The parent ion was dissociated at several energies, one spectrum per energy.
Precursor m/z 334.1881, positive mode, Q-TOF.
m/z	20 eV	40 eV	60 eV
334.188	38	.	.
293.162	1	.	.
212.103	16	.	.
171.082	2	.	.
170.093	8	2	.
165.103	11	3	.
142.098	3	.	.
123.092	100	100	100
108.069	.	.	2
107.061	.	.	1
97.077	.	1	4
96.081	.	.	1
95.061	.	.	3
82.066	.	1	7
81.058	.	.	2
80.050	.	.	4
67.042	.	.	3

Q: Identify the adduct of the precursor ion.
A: [M+H]+
Q: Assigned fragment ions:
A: 212.103 C9H14N3O3+; 165.103 C9H13N2O+; 123.092 C7H11N2+
Q: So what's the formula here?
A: C16H23N5O3
Q: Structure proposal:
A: Cc1noc(COC2CN(C(=O)CC(C)c3c(C)n[nH]c3C)C2)n1
